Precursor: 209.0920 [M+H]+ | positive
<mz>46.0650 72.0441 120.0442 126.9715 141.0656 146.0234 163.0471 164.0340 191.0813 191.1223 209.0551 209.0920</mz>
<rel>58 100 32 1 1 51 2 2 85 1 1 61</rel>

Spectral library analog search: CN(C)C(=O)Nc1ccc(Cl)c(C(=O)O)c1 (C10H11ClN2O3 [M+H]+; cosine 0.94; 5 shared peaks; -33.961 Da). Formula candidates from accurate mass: C10H12N2O3 (-0.3 ppm), C8H14F2N2S (+0.7 ppm), C5H13ClN6O (+3.8 ppm). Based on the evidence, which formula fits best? C10H12N2O3. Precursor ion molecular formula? C10H13N2O3+. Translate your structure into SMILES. CN(C)C(=O)Nc1cccc(C(=O)O)c1. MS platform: Orbitrap ID-X. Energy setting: NCE 20.
